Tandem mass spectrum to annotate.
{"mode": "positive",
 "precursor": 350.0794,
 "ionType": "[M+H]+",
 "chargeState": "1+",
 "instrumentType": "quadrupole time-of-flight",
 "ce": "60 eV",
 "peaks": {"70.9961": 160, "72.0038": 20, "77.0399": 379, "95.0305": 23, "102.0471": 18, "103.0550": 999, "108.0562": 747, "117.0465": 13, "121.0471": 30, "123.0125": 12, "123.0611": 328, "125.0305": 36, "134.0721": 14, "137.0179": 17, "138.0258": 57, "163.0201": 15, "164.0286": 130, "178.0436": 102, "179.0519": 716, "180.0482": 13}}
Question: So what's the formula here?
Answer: C16H16FN3OS2
Question: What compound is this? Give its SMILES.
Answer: CC(c1ccccc1F)S(=O)Cc1csc(-c2cnn(C)c2)n1
